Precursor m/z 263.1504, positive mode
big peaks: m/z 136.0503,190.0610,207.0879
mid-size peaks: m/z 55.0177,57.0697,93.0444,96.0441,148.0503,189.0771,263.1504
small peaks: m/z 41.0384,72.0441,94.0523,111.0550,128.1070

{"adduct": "[M+H]+", "neutral_mass": "262.1430", "candidate_formulas": "C13H18N4O2 (+0.6 ppm), C13H26OS2 (+2.4 ppm), C10H19FN4O3 (-3.8 ppm), C8H19ClN8 (+3.8 ppm)", "formula": "C13H18N4O2", "fragments": "207.0879 C9H11N4O2+; 190.0610 C9H8N3O2+; 148.0503 C7H6N3O+; 136.0503 C6H6N3O+; 57.0697 C4H9+", "smiles": "CC(C)(C)NC(=O)CCn1nc2ccccn2c1=O", "instrument": "Orbitrap ID-X", "collision_energy": "merged NCE 20/30/60"}
